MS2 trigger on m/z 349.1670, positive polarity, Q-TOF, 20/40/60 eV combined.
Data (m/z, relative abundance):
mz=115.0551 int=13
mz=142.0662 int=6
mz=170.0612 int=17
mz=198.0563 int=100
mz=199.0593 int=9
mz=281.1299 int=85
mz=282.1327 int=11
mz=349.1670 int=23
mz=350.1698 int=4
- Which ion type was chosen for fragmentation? [M+H]+
- How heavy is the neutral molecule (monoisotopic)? 348.1586
- PRECURSOR_FORMULA: C20H21N4O2+
- List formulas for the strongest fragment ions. 281.1299 C17H17N2O2+, 198.0563 C12H8NO2+, 170.0612 C11H8NO+, 142.0662 C10H8N+
- State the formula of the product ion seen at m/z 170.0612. C11H8NO+
- what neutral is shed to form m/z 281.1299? C3H4N2
- what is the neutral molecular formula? C20H20N4O2
- Count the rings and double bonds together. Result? 13
- Predicted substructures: amide, benzene ring, pyridine, pyrrolidine, pyrazole
- In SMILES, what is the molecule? O=C(c1cccnc1Oc1ccccc1)N1CCCC1Cn1cccn1
